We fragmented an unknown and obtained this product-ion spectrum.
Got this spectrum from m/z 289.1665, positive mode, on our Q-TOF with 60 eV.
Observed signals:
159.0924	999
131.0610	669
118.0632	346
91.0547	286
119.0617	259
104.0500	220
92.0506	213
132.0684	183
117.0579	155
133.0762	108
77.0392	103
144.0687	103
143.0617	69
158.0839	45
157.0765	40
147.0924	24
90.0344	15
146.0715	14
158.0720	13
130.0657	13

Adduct [M+H]+ -> M = 289.1665 - 1.0073 = 288.1592 Da
15 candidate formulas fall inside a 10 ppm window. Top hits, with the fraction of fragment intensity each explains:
C8H20N10S -0.3 ppm, 40%
C12H21FN4O3 -1.9 ppm, 37%
C15H20N4O2 +2.1 ppm, 91%
C8H17FN10O +7.4 ppm, 73%
Preferred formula C15H20N4O2 -- +2.1 ppm, RDBE 8, strongest fragment support.
Interpreting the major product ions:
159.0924 C10H11N2+, loss of C5H10N2O2
133.0762 C8H9N2+, loss of C7H12N2O2
132.0684 C8H8N2+, loss of C7H13N2O2
131.0610 C8H7N2+, loss of C7H14N2O2
119.0617 C7H7N2+, loss of C8H14N2O2
Proposed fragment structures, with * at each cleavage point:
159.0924 *Cc1nc2ccccc2n1CC
119.0617 *c1nc2ccccc2n1*
It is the C15H20N4O2 compound drawn as CCC(=O)NCC(=O)NCc1nc2ccccc2n1CC.
